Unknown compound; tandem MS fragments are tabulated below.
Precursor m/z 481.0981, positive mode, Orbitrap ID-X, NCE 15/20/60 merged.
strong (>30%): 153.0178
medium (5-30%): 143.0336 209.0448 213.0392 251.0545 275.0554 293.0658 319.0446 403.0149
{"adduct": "[M+H]+", "precursor_ion": "C21H21O13+", "fragments": "319.0446 C15H11O8+; 293.0658 C14H13O7+; 275.0554 C14H11O6+; 251.0545 C12H11O6+; 213.0392 C9H9O6+; 209.0448 C10H9O5+; 153.0178 C7H5O4+; 143.0336 C6H7O4+", "formula": "C21H20O13", "rdbe": "12", "np_class": "Shikimates and Phenylpropanoids / Coumarins / Isocoumarins", "smiles": "COc1c(O)cc2c(c1O)C1OC(COC(=O)c3cc(O)c(O)c(O)c3)C(O)C(O)C1OC2=O", "name": "11-o-Galloylbergenin"}
